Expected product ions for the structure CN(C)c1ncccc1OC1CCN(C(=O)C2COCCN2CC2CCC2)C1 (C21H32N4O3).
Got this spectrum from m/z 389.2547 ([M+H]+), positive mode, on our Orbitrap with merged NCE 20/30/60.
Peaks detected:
strong, 30-100% at m/z 86.060 [C4H8NO+], 154.123 [C9H16NO+].
medium, 5-30% at m/z 58.065 [C3H8N+], 69.070 [C5H9+], 389.255 [C21H33N4O3+].
